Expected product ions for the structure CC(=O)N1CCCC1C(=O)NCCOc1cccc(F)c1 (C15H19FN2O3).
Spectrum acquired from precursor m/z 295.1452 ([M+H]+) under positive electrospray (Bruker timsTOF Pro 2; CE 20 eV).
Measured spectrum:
HIGH (over 30%):
112.076 [C6H10NO+]; 140.071 [C7H10NO2+]
MID (5 to 30%):
70.065 [C4H8N+]
LOW (up to 5%):
253.134 [C13H18FN2O2+]
CCS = 164.4
